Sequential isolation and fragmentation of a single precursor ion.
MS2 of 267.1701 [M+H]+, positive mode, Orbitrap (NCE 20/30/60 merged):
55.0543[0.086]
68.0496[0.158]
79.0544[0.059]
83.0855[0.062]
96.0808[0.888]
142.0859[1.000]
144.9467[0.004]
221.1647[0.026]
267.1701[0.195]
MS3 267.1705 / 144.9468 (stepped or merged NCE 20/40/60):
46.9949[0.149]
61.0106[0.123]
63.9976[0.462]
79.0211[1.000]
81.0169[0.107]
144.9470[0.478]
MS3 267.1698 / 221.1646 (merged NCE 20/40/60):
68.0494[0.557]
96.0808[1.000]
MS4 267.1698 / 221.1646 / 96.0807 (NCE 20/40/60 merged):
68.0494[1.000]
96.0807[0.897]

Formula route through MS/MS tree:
C14H23N2O3+, minus CH2O2 gives C13H21N2O+, minus C7H11NO gives C6H10N+
formula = C14H22N2O3
smiles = O=C(O)C1C2CCC(C2)N1C(=O)NC1CCCCC1
